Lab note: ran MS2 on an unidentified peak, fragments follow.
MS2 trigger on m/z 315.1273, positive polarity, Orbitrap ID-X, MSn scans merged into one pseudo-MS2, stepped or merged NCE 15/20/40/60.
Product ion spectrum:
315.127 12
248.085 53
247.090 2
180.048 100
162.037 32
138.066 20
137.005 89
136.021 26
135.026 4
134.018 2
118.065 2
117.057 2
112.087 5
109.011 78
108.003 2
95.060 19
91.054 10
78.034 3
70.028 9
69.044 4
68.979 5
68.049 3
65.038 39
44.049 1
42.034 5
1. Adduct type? [M+H]+
2. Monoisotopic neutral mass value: 314.1201
3. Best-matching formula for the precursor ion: C16H19N4OS+
4. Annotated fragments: 248.085 C12H14N3OS+, 180.048 C9H10NOS+, 162.037 C9H8NS+, 138.066 C6H8N3O+, 137.005 C7H5OS+, 136.021 C7H6NS+, 109.011 C6H5S+, 65.038 C5H5+
5. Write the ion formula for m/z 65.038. C5H5+
6. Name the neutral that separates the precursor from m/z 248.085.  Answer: C4H5N
7. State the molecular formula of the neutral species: C16H18N4OS
8. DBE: 10
9. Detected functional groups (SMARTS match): amide, thiophene, pyrazole
10. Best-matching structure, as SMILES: O=C(CC(c1ccsc1)n1cccc1)NCCn1cccn1
